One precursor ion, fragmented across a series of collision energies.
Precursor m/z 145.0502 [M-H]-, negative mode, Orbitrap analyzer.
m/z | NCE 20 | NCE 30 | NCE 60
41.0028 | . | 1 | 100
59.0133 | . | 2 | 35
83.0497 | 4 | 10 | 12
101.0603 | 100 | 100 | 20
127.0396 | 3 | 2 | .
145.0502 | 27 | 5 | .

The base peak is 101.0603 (C5H9O2-) when the collision energy is low and 41.0028 (C2HO-) when it is high.
Fragments: 101.0603 C5H9O2-, 83.0497 C5H7O-, 59.0133 C2H3O2-, 41.0028 C2HO-
Formula: C6H10O4
Smiles: C(C)(CC(=O)O)CC(=O)O
Name: 3-METHYLGLUTARIC ACID
